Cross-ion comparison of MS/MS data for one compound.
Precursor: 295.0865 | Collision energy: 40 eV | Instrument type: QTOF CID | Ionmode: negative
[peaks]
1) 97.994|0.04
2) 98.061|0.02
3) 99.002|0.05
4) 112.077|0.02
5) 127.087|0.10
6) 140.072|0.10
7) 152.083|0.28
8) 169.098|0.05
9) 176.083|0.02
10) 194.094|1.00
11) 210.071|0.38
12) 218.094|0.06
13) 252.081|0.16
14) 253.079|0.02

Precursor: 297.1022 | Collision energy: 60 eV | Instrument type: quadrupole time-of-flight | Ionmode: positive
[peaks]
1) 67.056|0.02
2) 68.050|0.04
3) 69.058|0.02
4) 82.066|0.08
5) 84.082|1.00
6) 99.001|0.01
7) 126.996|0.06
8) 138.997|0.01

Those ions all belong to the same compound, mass 296.0938 from 295.0865 as [M-H]-, 296.0949 from 297.1022 as [M+H]+.
Question: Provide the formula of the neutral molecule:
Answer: C12H16N4O3S
Question: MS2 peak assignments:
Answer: from the [M+H]+ precursor, 126.996 C4H3N2OS+, 84.082 C5H10N+, 82.066 C5H8N+, 68.050 C4H6N+
Question: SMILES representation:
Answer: CC(=O)N1CCC(C)(C(=O)Nc2nc(C(N)=O)cs2)C1
